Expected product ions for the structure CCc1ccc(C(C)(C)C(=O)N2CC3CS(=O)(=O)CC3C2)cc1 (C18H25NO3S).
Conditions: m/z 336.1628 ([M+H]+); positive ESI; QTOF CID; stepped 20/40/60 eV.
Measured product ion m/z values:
+++ (30-100%)	147.1174 [C11H15+],119.0858 [C9H11+]
++ (5-30%)	91.0545 [C7H7+],336.1624 [C18H26NO3S+],162.0587 [C6H12NO2S+]
+ (0-5%)	79.0542 [C6H7+],117.0699 [C9H9+]
Ion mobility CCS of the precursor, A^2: 177.5
